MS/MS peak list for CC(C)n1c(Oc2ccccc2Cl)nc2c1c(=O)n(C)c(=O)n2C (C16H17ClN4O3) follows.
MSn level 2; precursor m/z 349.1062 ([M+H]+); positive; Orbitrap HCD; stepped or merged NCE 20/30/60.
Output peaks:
Intense, 30-100%: 307.0591 [C13H12ClN4O3+] / 349.1057 [C16H18ClN4O3+]
Moderate, 5-30%: 222.0426 / 250.0375 / 69.0443 / 196.0587 [C7H8N4O3+] / 42.0336
Faint, 0-5%: 67.0288 / 122.0343 / 139.0371 / 181.0156 / 111.0422
